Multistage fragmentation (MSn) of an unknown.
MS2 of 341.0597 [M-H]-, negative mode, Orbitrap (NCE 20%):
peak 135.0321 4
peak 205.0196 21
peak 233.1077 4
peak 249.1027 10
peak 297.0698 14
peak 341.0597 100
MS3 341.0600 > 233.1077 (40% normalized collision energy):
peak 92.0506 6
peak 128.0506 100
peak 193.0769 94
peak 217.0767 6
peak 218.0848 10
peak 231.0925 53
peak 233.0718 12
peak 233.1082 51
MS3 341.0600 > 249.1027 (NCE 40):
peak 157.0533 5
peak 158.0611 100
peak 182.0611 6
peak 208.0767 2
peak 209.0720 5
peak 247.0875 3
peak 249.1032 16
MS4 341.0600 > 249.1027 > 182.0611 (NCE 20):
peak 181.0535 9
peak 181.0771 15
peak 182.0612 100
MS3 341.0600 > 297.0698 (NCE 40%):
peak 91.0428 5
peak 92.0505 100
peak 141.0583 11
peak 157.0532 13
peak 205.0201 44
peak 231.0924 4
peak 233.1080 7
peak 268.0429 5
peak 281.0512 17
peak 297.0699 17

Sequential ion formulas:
C17H13N2O4S- -(CO2)-> C16H13N2O2S-
{"formula": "C17H14N2O4S", "smiles": "c12ncccc1cc(C)cc2S(=O)(=O)Nc1cccc(C(=O)O)c1", "name": "3-(6-methylquinoline-8-sulfonamido)benzoic acid"}
